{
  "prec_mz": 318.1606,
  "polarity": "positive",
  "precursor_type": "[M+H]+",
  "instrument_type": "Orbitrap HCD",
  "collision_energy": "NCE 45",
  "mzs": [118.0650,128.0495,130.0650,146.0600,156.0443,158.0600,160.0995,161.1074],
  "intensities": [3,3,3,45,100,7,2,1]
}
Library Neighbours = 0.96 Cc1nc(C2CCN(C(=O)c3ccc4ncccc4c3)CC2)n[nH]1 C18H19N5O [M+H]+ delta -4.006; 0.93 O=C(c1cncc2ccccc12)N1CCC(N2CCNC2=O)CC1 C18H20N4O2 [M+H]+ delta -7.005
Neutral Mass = 317.1528
Formula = C20H19N3O
Fragments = 158.0600 C10H8NO+, 156.0443 C10H6NO+, 146.0600 C9H8NO+, 118.0650 C8H8N+
Smiles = O=C(c1cncc2ccccc12)N1CCN(c2ccccc2)CC1
